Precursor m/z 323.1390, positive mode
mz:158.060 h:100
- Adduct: [M+H]+
- Formula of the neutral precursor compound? C19H18N2O3
- Give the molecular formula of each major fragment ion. 158.060 C10H8NO+
- Name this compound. EiM08-36796
- Can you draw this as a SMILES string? Cn1ccc2cc(C(=O)NC(Cc3ccccc3)C(=O)O)ccc21
- Which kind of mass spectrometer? Orbitrap ID-X
- Which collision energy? NCE 15
